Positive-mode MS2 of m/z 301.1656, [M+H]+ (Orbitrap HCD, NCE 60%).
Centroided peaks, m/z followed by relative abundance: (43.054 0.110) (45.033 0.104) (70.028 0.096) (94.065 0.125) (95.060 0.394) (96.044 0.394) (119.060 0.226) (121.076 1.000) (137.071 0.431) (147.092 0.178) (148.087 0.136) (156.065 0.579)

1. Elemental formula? C16H20N4O2
2. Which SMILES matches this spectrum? CC(C)c1cc(C(=O)N2CCN(c3ccccn3)CC2)no1
